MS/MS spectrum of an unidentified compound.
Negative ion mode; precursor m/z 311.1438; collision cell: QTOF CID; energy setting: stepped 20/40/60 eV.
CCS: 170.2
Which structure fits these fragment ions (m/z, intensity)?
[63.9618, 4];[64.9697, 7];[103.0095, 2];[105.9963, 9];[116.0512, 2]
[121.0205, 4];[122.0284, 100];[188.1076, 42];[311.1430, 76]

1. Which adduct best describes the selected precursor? [M-H]-
2. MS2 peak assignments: 188.1076 C12H14NO-, 122.0284 C3H8NO2S-, 105.9963 C2H4NO2S-
3. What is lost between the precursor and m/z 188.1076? C3H9NO2S
4. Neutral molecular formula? C15H24N2O3S
5. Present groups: amide; sulfonamide; benzene ring
6. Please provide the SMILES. CC(C)NS(=O)(=O)Cc1ccccc1CNC(=O)C(C)C
